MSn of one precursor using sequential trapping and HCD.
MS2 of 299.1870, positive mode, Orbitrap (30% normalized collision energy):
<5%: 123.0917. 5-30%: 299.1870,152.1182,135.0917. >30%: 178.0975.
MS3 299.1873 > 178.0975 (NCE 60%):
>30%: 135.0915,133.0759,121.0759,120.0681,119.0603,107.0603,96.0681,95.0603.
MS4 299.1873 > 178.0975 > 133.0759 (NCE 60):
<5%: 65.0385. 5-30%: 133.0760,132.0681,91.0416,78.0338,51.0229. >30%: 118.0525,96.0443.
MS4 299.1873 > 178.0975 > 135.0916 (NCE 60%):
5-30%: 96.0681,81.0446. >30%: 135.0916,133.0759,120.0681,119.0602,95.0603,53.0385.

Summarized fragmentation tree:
C17H23N4O+ -(C8H11N)-> C9H12N3O+ -(CH3NO)-> C8H9N2+
C17H23N4O+ -(C8H11N)-> C9H12N3O+ -(CHNO)-> C8H11N2+
Question: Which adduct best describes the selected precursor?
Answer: [M+H]+
Question: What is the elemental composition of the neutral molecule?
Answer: C17H22N4O
Question: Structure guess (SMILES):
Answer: Cn1ccnc1C1CCN(C(=O)NCCc2ccccc2)C1
